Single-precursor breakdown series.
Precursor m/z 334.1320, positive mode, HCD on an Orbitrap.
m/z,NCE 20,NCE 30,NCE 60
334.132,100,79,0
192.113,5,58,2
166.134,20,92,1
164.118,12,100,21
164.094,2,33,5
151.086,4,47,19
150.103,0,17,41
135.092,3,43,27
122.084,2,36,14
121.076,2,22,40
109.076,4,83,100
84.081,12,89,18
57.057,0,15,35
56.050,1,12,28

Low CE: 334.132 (C17H21ClN3O2+) most intense. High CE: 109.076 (C6H9N2+) most intense.
What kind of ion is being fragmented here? [M+H]+
Write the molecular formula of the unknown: C17H20ClN3O2
Best-matching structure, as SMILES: Cn1cc(C2CCN(C(=O)COc3ccccc3Cl)CC2)cn1
